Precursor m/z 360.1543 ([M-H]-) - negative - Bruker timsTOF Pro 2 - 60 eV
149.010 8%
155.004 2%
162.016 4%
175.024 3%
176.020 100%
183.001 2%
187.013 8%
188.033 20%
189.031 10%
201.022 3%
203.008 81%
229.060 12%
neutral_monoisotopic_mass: 361.1613. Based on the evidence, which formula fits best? C16H22F3N3O3. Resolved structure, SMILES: c1nc(C(F)(F)F)cc(OC)c1NC(=O)N1CCOCC1CC(C)C.
